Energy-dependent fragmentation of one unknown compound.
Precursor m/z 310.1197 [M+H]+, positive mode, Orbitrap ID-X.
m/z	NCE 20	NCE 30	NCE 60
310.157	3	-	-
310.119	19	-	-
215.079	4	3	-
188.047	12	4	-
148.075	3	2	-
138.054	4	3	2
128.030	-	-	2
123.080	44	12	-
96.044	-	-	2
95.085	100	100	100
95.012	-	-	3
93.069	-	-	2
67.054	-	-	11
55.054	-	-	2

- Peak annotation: 188.047 C8H11ClNO2+; 123.080 C8H11O+; 95.085 C7H11+; 67.054 C5H7+
- What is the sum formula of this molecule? C16H20ClNO3
- Molecular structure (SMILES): COc1cc(NC(=O)C2CC3CCC2C3)c(OC)cc1Cl
